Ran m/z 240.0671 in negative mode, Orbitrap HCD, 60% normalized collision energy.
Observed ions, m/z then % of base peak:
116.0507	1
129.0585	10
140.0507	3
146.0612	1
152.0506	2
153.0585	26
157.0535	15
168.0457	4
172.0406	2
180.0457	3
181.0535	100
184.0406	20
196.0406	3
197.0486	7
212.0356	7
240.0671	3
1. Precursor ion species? [M-H]-
2. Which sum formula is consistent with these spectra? C14H11NO3
3. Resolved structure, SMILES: c1cccc2c1[nH]c1c(O)cc(C(=O)OC)cc12
4. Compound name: Clausine E
5. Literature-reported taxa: Clausena excavata, Clausena anisata, Clausena harmandiana, Clausena vestita
